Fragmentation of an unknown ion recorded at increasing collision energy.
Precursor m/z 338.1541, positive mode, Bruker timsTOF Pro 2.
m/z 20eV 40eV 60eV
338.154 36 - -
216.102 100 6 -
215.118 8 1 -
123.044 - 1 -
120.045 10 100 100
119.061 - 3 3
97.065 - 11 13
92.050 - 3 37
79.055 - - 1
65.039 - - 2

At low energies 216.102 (C13H14NO2+) dominates the spectrum; 120.045 (C7H6NO+) does so at high energies.
adduct: [M+H]+
fragments: 216.102 C13H14NO2+; 120.045 C7H6NO+; 97.065 C6H9O+; 92.050 C6H6N+
formula: C16H23N3O3S
smiles: CN(C)S(C)(=O)=NC(=O)c1ccc(NC(=O)C2CC2(C)C)cc1
